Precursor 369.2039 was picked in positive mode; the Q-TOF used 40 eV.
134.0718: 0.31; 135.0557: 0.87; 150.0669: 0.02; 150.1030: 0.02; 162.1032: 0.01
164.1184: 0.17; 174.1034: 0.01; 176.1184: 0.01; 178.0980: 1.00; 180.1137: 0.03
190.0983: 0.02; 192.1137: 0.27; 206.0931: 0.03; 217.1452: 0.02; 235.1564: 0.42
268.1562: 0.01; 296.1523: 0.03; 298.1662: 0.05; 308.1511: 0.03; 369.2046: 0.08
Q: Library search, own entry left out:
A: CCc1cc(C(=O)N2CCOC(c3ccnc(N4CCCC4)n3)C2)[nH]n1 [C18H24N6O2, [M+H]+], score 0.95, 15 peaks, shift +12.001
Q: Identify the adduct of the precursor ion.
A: [M+H]+
Q: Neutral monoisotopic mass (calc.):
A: 368.1961
Q: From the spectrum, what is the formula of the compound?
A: C19H24N6O2
Q: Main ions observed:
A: 235.1564 C12H19N4O+; 192.1137 C10H14N3O+; 178.0980 C9H12N3O+; 135.0557 C7H7N2O+; 134.0718 C7H8N3+
Q: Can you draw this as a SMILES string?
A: O=C(c1n[nH]c2c1CCC2)N1CCOC(c2ccnc(N3CCCC3)n2)C1
